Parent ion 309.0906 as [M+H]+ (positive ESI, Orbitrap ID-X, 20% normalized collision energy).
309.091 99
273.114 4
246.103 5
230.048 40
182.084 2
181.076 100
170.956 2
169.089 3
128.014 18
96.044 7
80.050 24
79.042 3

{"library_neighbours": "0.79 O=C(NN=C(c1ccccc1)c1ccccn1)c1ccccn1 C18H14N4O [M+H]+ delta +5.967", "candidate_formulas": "C17H13ClN4 (+1.5 ppm), C12H18F2N2OS2 (+1.5 ppm), C7H13F5N6S (-3.0 ppm), C11H14F6O3 (-4.5 ppm); 34 CHNOPSFCl formulas within 5 ppm", "formula": "C17H13ClN4", "fragments": "230.048 C12H9ClN3+; 181.076 C12H9N2+; 80.050 C5H6N+", "rdbe": "13", "smiles": "Clc1ccc(NN=C(c2ccccc2)c2ccccn2)nc1", "name": "JIB 04"}
